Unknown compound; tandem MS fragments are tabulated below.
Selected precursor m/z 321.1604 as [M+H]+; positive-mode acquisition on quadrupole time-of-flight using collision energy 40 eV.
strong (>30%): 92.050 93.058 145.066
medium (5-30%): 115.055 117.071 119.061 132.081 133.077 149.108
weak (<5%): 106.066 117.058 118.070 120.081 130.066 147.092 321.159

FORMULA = C20H20N2O2
SMILES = CC(C(=O)N(Cc1cccnc1)C1CC1)c1cc2ccccc2o1
